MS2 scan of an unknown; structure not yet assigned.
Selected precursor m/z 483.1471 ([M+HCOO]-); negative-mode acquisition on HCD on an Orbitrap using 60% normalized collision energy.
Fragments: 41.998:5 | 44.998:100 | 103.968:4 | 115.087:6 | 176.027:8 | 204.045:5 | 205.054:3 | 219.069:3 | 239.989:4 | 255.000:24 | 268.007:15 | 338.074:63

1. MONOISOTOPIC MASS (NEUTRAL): 438.1492
2. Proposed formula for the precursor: C21H28ClN4O5S-
3. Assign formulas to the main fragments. 338.074 C15H17ClN3O2S-; 255.000 C10H8ClN2O2S-; 115.087 C5H11N2O-
4. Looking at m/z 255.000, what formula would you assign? C10H8ClN2O2S-
5. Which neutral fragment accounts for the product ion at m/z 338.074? C6H11NO3
6. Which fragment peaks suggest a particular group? 41.998 = cyanate
7. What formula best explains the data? C20H27ClN4O3S
8. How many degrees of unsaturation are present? 9
9. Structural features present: sulfonamide, urea, benzene ring, piperidine, aryl chloride
10. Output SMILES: CC1=C(c2ccc(Cl)cc2)S(=O)(=O)N=C1N1CCC(NC(=O)NC(C)(C)C)CC1
11. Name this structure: 1-{1-[5-(4-CHLOROPHENYL)-4-METHYL-1,1-DIOXIDO-3-ISOTHIAZOLYL]-4-PIPERIDINYL}-3-(2-METHYL-2-PROPANYL)UREA
